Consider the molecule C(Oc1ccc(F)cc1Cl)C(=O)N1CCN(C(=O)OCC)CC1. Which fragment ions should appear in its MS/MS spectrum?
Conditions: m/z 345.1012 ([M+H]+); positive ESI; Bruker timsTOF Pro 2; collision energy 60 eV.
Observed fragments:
>30%:
68.050 [C4H6N+] 95.029 [C6H4F+] 128.990 [C6H3ClF+]
5-30%:
83.060 [C4H7N2+] 85.076 [C4H9N2+] 108.984 [C6H2Cl+] 158.999
Ion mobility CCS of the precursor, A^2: 181.2
